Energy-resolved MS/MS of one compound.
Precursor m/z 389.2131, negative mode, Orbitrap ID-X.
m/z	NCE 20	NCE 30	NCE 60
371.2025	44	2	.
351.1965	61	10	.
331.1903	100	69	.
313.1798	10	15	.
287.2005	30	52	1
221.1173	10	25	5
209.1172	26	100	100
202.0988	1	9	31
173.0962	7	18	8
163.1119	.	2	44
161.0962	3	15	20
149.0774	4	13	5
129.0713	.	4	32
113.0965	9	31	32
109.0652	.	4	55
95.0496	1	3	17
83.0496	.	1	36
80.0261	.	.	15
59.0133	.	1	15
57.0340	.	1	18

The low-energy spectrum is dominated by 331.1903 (C20H27O4-), the high-energy spectrum by 209.1172 (C12H17O3-).
Which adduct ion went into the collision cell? [M-H]-. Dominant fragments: 371.2025 C20H29F2O4-, 351.1965 C20H28FO4-, 331.1903 C20H27O4-, 313.1798 C20H25O3-, 221.1173 C13H17O3-, 209.1172 C12H17O3-, 202.0988 C13H14O2-, 173.0962 C12H13O-. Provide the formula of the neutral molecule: C20H32F2O5. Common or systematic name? Prostan-1-oic acid, 16,16-difluoro-11-hydroxy-9,15-dioxo-, (11alpha)-. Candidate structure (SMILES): C(C)CCC(F)(F)C(=O)CCC1C(O)CC(=O)C1CCCCCCC(=O)O.
